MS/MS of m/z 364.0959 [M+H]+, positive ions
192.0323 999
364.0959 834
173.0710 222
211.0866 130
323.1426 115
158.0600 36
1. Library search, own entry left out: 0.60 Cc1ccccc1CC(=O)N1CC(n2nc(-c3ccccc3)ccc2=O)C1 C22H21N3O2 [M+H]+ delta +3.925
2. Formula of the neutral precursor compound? C19H14ClN5O
3. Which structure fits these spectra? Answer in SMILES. n1cc(C#N)cc(Cl)c1N1CC(n2nc(-c3ccccc3)ccc2=O)C1
4. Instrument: Orbitrap ID-X
5. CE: 20% (normalized)
